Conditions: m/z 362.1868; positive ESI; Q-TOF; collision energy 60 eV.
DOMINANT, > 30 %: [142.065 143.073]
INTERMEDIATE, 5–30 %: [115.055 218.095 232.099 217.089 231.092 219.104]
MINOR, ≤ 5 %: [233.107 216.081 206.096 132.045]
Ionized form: [M+H]+. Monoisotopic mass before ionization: 361.1790. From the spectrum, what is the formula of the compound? C22H23N3O2. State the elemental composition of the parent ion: C22H24N3O2+. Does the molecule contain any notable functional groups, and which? amide; alcohol; aniline nitrogen; benzene ring; pyridine; piperidine. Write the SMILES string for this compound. O=C(c1cccc(NCc2cnc3ccccc3c2)c1)N1CCCC(O)C1.
